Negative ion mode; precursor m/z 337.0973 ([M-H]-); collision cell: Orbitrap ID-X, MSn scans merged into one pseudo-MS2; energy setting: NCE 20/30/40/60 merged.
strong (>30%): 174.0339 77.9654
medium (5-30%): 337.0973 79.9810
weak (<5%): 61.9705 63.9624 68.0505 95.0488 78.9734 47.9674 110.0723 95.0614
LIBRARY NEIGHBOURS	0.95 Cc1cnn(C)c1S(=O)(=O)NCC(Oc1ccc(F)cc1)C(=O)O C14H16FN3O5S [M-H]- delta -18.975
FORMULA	C14H18N4O4S
SMILES	Cc1cnn(C)c1S(=O)(=O)NCC(Cc1ccccn1)C(=O)O
